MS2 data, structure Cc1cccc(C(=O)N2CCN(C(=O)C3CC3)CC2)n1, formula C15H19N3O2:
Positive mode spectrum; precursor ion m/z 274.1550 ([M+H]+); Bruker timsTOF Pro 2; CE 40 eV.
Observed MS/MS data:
(92.050, 100) "C6H6N+"|(163.087, 79) "C9H11N2O+"|(120.045, 17) "C7H6NO+"|(188.118, 17) "C11H14N3+"|(119.061, 15) "C7H7N2+"
(206.129, 14) "C11H16N3O+"|(69.033, 8) "C4H5O+"|(189.102, 5) "C11H13N2O+"|(65.038, 4)|(159.091, 3) "C10H11N2+"
(70.065, 2) "C4H8N+"
Ion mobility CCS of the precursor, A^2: 156.2
